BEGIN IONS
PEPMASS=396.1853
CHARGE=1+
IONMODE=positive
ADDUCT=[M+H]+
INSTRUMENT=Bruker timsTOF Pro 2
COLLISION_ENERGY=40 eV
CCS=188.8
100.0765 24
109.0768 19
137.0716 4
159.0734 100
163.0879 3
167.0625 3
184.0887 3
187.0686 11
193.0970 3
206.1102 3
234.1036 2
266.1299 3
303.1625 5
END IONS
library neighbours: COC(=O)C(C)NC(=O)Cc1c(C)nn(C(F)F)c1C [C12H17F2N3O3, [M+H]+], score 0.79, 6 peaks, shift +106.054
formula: C18H23F2N5O3
fragments: 193.0970 C10H13N2O2+; 187.0686 C8H9F2N2O+; 159.0734 C7H9F2N2+; 100.0765 C5H10NO+
smiles: Cc1nn(C(F)F)c(C)c1CC(=O)NC1(c2nc(C3CC3)no2)CCOCC1
